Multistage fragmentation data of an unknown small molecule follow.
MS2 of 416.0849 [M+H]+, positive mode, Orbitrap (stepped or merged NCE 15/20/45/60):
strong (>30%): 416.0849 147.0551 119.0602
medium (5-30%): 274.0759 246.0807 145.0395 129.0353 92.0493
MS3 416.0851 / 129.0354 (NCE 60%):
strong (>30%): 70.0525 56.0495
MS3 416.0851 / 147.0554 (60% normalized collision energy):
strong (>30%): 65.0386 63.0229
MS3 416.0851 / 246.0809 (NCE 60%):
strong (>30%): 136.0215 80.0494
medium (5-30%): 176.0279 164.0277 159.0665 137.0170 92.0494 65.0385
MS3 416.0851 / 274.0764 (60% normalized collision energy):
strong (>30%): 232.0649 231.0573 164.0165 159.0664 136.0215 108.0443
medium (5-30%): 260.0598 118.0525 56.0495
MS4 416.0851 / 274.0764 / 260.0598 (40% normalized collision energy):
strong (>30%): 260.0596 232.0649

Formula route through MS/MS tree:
C18H18N5O3S2+, minus C7H6O3S gives C11H12N5S+
C18H18N5O3S2+, minus C6H6O2S gives C12H12N5OS+, minus CH2 gives C11H10N5OS+
1. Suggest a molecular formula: C18H17N5O3S2
2. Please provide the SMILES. CCc1nnc2sc(-c3ccc(OC)c(NS(=O)(=O)c4ccccc4)c3)nn12
